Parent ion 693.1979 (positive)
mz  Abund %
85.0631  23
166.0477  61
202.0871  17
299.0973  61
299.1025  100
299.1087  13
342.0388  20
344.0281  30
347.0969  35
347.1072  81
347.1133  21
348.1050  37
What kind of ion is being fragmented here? [2M+H]+. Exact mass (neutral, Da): 346.0963. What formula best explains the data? C15H17F3N2O2S. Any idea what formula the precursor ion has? C30H35F6N4O4S2+. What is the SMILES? CSCc1cccc(NC(=O)C2CC(=O)N(CC(F)(F)F)C2)c1. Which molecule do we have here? N-{3-[(methylsulfanyl)methyl]phenyl}-5-oxo-1-(2,2,2-trifluoroethyl)pyrrolidine-3-carboxamide. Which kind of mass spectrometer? Bruker timsTOF Pro 2. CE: stepped 20/40/60 eV.
